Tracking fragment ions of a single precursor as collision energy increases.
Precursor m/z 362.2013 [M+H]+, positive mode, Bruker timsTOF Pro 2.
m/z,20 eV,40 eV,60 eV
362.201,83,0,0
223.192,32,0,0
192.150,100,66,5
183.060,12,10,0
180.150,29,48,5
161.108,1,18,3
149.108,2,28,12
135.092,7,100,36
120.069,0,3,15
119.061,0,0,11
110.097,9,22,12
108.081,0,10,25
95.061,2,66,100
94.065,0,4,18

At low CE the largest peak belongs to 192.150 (C11H18N3+); by high CE, 95.061 (C5H7N2+) is largest.
1. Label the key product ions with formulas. 223.192 C12H23N4+, 192.150 C11H18N3+, 183.060 C8H11N2OS+, 180.150 C10H18N3+, 161.108 C10H13N2+, 149.108 C9H13N2+, 135.092 C8H11N2+, 120.069 C7H8N2+
2. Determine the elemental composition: C18H27N5OS
3. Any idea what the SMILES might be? Cc1cscc1NC(=O)N(C)CC1CCCN(C)C1c1cnn(C)c1
